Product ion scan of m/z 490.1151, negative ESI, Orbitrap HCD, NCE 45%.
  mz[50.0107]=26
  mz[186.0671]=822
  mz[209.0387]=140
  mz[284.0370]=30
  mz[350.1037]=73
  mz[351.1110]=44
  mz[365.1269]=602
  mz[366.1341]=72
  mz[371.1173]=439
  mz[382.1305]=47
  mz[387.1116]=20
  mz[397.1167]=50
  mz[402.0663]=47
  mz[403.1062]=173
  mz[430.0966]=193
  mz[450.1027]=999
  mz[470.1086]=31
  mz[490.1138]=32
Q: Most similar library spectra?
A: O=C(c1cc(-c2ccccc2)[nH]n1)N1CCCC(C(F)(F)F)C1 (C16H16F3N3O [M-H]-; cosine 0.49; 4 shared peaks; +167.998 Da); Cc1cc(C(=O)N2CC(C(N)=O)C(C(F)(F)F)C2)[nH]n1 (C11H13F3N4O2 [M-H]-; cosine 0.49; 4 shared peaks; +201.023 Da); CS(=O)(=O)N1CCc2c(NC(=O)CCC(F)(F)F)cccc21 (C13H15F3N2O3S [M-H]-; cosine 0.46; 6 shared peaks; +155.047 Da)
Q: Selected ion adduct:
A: [M-H]-
Q: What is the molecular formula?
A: C22H20F3N5O3S
Q: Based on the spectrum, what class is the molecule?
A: Quinolones and derivatives
Q: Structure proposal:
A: CS(=O)(=O)c1cccc(CNc2nc(Nc3ccc4c(c3)CCC(=O)N4)ncc2C(F)(F)F)c1
